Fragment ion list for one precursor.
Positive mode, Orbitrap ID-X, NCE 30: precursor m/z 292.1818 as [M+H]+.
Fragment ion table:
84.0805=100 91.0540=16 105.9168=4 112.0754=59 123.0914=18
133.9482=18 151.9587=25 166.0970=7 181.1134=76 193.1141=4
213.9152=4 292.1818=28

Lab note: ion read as [M+H]+, so M = 292.1818 - 1.0073 = 291.1745 Da.
Candidate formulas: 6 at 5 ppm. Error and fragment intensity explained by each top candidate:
C16H22FN3O -0.6 ppm, 85%
C13H23F2N3O2 -4.5 ppm, 55%
C9H19F2N9 +4.7 ppm, 65%
Evidence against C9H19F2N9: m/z 112.0754 is matched only by C6H10NO+ from C16H22FN3O.
Fragment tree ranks C16H22FN3O first (-0.6 ppm, RDBE 7).
Main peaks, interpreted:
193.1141 C11H14FN2+, loss of C5H9NO
181.1134 C10H14FN2+, loss of C6H9NO
166.0970 C8H12N3O+, loss of C8H11F
123.0914 C7H11N2+, loss of C9H12FNO
112.0754 C6H10NO+, loss of C10H13FN2
84.0805 C5H10N+, loss of C11H13FN2O
Substructures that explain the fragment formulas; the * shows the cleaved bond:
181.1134 *N1CCN(c2ccccc2F)CC1
112.0754 *C(=O)C1(C)CCNC1
84.0805 *C1(C)CCNC1
Formula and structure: C16H22FN3O; CC1(C(=O)N2CCN(c3ccccc3F)CC2)CCNC1
